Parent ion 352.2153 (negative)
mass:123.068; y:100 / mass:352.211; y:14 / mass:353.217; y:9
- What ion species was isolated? [M-H]-
- Which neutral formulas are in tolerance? C17H28FN5O2 (-0.4 ppm), C18H32N3O2P (-1.8 ppm), C20H27N5O (+2.9 ppm), C16H32FNO6 (+3.4 ppm), C14H29F2N5O3 (-3.6 ppm); 22 CHNOPSFCl formulas within 10 ppm
- Top-ranked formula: C20H27N5O
- What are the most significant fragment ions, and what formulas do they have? 123.068 C5H7N4-
- Which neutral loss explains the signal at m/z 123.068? C15H19NO
- What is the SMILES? O=C(NCCc1ccc(C2CCCCC2)cc1)N1CCn2ncnc2C1
- Which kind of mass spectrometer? Bruker timsTOF Pro 2
- Energy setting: 20 eV
- CCS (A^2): 197.4
